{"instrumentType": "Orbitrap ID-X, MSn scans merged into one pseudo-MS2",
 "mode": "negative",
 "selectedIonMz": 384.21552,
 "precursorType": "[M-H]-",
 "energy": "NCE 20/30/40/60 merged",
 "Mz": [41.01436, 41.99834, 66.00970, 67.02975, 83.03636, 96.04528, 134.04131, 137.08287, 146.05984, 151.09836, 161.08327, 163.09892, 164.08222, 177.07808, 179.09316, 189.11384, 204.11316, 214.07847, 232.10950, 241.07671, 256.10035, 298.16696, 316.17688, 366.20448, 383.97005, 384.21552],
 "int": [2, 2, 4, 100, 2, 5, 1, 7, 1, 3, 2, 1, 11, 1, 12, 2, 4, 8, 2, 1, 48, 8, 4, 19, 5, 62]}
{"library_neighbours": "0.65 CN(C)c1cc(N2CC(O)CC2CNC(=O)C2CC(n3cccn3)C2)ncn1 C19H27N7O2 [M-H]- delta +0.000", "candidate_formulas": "C19H27N7O2 (+0.4 ppm), C15H32FN3O7 (+1.0 ppm), C18H32ClN5O2 (-4.3 ppm); 23 CHNOPSFCl formulas within 5 ppm", "formula": "C19H27N7O2", "groups": "amide; alcohol; pyrrolidine; imidazole; pyrimidine", "smiles": "CN(C)c1cc(N2CC(O)CC2CNC(=O)C2CC(n3ccnc3)C2)ncn1"}
